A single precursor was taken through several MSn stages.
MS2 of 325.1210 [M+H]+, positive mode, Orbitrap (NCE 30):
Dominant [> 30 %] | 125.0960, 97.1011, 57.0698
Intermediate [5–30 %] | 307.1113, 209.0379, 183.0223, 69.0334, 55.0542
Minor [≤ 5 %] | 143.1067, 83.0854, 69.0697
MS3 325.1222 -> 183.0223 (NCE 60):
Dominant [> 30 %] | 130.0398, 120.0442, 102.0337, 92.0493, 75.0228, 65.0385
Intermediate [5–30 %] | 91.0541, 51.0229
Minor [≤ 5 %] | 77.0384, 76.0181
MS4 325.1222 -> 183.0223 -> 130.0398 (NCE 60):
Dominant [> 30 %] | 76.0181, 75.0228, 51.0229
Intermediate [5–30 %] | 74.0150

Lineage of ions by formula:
C15H21N2O4S+ -(C8H14O2)-> C7H7N2O2S+
Formula: C15H20N2O4S
Smiles: CC(C)(C)CC(CC(=O)O)NS(=O)(=O)c1ccccc1C#N
